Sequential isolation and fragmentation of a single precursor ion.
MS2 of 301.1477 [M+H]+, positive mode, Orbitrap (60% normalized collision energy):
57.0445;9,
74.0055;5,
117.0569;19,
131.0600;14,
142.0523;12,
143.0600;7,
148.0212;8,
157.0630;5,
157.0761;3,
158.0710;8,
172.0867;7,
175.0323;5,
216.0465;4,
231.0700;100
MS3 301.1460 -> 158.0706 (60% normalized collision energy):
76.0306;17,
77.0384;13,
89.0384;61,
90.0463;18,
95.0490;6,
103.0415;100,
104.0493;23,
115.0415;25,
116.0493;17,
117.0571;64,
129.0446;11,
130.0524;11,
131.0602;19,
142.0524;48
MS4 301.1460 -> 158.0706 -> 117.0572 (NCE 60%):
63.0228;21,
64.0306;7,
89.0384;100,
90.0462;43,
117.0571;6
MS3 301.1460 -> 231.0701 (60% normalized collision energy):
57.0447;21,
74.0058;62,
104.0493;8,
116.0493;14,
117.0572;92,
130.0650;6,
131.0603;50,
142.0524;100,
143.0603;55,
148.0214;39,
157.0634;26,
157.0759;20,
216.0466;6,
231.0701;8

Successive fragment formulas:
C16H21N4S+ -(C5H10)-> C11H11N4S+
Candidate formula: C16H20N4S. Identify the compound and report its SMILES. CC(C)CCSc1nnc(-c2c[nH]c3ccccc23)n1C.
